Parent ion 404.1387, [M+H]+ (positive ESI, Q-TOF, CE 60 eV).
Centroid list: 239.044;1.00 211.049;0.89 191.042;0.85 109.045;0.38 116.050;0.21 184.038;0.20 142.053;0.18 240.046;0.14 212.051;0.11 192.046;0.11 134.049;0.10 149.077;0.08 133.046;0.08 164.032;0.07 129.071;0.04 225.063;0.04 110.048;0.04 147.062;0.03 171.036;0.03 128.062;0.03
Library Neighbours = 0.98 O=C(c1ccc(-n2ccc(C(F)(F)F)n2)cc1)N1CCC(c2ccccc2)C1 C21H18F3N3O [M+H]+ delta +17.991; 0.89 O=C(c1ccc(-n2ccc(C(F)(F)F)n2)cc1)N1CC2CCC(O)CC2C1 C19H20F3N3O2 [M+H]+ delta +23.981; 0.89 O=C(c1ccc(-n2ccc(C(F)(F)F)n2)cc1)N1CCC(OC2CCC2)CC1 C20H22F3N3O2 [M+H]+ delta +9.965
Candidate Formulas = C21H17F4N3O (+1.6 ppm), C17H24F2N3O2PS (+4.8 ppm), C14H27ClFN3O5S (-7.4 ppm), C10H23ClF5N7S (-7.5 ppm), C12H27FN5O3PS2 (+9.2 ppm); 148 CHNOPSFCl formulas within 10 ppm
Formula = C21H17F4N3O
Precursor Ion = C21H18F4N3O+
Smiles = O=C(c1ccc(-n2ccc(C(F)(F)F)n2)cc1)N1CCC(c2cccc(F)c2)C1
Name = 1-{4-[3-(3-fluorophenyl)pyrrolidine-1-carbonyl]phenyl}-3-(trifluoromethyl)-1H-pyrazole
